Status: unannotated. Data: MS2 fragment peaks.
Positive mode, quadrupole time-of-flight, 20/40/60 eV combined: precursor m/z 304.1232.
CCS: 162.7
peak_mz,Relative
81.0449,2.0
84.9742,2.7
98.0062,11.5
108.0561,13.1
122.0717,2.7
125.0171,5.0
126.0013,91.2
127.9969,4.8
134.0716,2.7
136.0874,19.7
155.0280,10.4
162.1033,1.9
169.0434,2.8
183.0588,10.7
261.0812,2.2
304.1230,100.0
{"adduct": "[M+H]+", "formula": "C14H17N5OS", "smiles": "Cc1nc(C(=O)N2CCCN(c3cccnn3)CC2)cs1", "name": "1-(2-methyl-1,3-thiazole-4-carbonyl)-4-(pyridazin-3-yl)-1,4-diazepane"}
